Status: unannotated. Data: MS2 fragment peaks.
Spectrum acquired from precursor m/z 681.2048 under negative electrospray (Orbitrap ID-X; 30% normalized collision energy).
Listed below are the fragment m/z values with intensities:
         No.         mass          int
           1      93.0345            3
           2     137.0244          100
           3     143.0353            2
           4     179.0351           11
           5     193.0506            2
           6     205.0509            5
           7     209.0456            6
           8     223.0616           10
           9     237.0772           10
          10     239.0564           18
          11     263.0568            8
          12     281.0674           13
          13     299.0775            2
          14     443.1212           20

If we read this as [M-H]-, the neutral should be 681.2048 + 1.0073 = 682.2121 Da.
5 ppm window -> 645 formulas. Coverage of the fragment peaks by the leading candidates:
C28H39FO18 0.0 ppm, 100%
C32H34N4O13 -0.2 ppm, 100%
C31H38O17 +1.7 ppm, 100%
Rather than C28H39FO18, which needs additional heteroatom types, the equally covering C31H38O17 is selected (+1.7 ppm, RDBE 13).
Consistent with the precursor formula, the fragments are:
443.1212 C19H23O12-, loss of C12H14O5
281.0674 C13H13O7-, loss of C18H24O10
239.0564 C11H11O6-, loss of C20H26O11
179.0351 C9H7O4-, loss of C22H30O13; caffeate
137.0244 C7H5O3-, loss of C24H32O14
Substructure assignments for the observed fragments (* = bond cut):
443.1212 *C1C(O)C(CO)OC1(CO)OC1OC(COC(=O)c2ccc(O)cc2)C(O)C(O)C1O
281.0674 *C1OC(COC(=O)c2ccc(O)cc2)C(O)C(O)C1O
239.0564 *OC(COC(=O)c1ccc(O)cc1)C(O)C(*)O
179.0351 *OC(*)COC(=O)c1ccc(O)cc1
Record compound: Tenuifoliside A [C31H38O17] c1(C(=O)OCC2OC(OC3(CO)OC(CO)C(O)C3OC(=O)C=Cc3cc(OC)c(OC)c(OC)c3)C(O)C(O)C2O)ccc(O)cc1
